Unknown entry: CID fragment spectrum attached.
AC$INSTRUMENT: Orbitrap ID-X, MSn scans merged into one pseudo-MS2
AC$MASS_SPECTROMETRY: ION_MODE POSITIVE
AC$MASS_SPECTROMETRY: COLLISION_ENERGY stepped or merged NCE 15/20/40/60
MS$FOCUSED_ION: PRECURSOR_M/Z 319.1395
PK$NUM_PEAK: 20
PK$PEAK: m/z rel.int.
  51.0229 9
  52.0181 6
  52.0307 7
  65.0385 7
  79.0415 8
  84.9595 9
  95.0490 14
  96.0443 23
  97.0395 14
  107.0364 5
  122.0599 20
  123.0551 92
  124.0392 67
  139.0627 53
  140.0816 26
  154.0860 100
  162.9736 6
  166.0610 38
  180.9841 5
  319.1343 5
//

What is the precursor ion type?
[M+H]+
Calculate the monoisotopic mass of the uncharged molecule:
318.1328
Can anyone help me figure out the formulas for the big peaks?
166.0610 C7H8N3O2+; 154.0860 C8H12NO2+; 140.0816 C6H10N3O+; 139.0627 C7H9NO2+; 123.0551 C6H7N2O+
Neutral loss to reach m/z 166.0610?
C8H11NO2
MolecularFormula:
C15H18N4O4
Degree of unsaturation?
9
Predicted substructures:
methoxy; urea; benzene ring
Proposed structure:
COc1ccc(NC(=O)NCCn2ncccc2=O)c(OC)c1
